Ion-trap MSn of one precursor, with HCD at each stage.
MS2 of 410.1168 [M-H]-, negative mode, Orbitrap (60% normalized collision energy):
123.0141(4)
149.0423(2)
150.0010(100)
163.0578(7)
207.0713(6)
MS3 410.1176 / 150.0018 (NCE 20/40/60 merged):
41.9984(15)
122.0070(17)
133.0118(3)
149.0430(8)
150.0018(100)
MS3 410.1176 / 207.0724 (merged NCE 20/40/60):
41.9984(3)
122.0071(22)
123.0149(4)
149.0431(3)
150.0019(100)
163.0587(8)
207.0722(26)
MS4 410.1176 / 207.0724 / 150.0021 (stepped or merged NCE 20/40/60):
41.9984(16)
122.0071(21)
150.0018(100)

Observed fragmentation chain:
C21H20N3O4S-, minus C14H16N2O3 gives C7H4NOS-
C21H20N3O4S-, minus C10H7N2O3 gives C11H13NOS-, minus C4H9 gives C7H4NOS-
Q: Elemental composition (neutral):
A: C21H21N3O4S
Q: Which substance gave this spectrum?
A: N-[4-({[5-(2H-1,3-BENZODIOXOL-5-YL)-1,3,4-OXADIAZOL-2-YL]METHYL}SULFANYL)PHENYL]PENTANAMIDE
Q: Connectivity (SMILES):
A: CCCCC(=O)Nc1ccc(SCc2nnc(-c3ccc4c(c3)OCO4)o2)cc1
